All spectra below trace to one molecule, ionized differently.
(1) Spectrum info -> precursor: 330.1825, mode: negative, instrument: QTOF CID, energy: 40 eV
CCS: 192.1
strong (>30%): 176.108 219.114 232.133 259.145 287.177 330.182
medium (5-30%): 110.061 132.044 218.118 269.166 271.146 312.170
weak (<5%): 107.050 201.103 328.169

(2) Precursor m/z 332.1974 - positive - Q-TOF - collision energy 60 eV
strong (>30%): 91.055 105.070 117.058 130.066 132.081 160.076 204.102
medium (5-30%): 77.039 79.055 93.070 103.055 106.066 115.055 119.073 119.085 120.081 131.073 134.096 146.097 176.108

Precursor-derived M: 331.1898 from 330.1825 as [M-H]-, 331.1901 from 332.1974 as [M+H]+.
Assigned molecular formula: C18H25N3O3. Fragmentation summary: from the [M+H]+ precursor, 204.102 C12H14NO2+, 132.081 C9H10N+, 130.066 C9H8N+, 117.058 C8H7N+, 91.055 C7H7+. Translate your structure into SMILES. Cc1cc(C(=O)NC2CCC(=O)NC2C)ccc1N1CCOCC1.
